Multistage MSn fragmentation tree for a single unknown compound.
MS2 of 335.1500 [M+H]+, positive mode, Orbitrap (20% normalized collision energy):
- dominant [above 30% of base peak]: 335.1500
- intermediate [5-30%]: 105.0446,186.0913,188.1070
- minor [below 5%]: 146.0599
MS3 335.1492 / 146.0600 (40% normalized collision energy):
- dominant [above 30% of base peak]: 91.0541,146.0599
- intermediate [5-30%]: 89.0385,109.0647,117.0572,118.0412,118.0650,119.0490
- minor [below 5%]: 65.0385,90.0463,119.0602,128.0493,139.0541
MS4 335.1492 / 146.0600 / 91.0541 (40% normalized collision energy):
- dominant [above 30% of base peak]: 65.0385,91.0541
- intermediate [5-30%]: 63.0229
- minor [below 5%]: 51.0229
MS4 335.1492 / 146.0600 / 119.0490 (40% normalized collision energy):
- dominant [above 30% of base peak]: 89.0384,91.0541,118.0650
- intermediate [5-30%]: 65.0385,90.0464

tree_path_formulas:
C19H19N4O2+, minus C10H11N3O gives C9H8NO+, minus C2HNO gives C7H7+
C19H19N4O2+, minus C10H11N3O gives C9H8NO+, minus CHN gives C8H7O+
Formula	C19H18N4O2
Smiles	CC(C)C(c1nc(-c2cccnc2)no1)N1Cc2ccccc2C1=O
